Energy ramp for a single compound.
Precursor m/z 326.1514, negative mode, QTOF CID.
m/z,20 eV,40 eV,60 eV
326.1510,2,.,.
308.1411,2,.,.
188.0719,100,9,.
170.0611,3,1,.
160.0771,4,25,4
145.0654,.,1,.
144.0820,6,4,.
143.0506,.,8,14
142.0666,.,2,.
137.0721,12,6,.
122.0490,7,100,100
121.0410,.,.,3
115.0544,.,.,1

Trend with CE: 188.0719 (C11H10NO2-) dominant early, 122.0490 (C6H6N2O-) dominant late.
- Precursor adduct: [M-H]-
- For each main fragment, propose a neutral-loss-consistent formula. 188.0719 C11H10NO2-, 160.0771 C10H10NO-, 143.0506 C10H7O-, 137.0721 C7H9N2O-, 122.0490 C6H6N2O-
- Which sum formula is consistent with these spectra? C18H21N3O3
- Known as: rac-1-[(1R,2S)-2-hydroxy-1,2,3,4-tetrahydronaphthalen-1-yl]-3-(6-methoxy-2-methylpyridin-3-yl)urea
- Which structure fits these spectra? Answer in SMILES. COc1ccc(NC(=O)NC2c3ccccc3CCC2O)c(C)n1
